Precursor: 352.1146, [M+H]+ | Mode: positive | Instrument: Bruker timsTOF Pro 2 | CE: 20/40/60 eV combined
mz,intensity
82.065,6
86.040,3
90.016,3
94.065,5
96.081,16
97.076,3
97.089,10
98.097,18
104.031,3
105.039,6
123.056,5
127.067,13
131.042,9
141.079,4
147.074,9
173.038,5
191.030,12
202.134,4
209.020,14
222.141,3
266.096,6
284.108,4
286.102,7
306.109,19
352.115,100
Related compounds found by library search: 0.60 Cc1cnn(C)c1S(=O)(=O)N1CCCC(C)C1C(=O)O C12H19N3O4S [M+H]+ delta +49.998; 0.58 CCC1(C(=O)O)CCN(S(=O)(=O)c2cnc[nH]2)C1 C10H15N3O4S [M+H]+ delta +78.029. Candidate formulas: C13H19F2N3O4S (+2.5 ppm), C15H17F4NO4 (-5.8 ppm), C11H19ClFN7OS (+8.2 ppm), C13H16F3N3O5 (+8.9 ppm); 94 CHNOPSFCl formulas within 10 ppm. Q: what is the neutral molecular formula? C13H19F2N3O4S. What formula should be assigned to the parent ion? C13H20F2N3O4S+. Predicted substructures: carboxylic acid, sulfonamide, piperidine, pyrazole. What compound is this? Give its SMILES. O=C(O)C1C(C)CCCN1S(=O)(=O)c1c(C(F)F)c(C)nn1C.
